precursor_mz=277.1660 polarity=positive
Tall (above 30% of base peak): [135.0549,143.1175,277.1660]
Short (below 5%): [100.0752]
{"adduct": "[M+H]+", "formula": "C14H20N4O2", "rdbe": "7", "smiles": "CC(=O)N1CCCN(C(=O)Nc2ccncc2C)CC1", "instrument": "Orbitrap ID-X", "collision_energy": "NCE 20%"}
